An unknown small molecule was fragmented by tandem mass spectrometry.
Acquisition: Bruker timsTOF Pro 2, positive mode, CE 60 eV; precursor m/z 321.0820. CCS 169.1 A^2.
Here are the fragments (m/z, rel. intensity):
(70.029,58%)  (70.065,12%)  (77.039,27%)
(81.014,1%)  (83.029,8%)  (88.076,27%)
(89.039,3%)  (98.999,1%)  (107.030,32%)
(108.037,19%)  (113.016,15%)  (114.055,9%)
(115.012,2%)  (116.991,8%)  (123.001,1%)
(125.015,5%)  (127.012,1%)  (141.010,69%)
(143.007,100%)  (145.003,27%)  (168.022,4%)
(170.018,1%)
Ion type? [M+H]+. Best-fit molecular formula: C13H15ClF2N2O3. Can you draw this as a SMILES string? O=C(NCc1cc(Cl)ccc1OC(F)F)N1CCOCC1.
